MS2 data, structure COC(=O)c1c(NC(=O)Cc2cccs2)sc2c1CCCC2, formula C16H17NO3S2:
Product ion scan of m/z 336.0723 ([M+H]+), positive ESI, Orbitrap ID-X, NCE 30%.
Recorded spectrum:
{"MZ": [97.0105,180.0478,192.0478,206.0271,210.0585,212.0740,220.0427,304.0460], "rel_int": [415,234,60,87,35,999,171,911]}
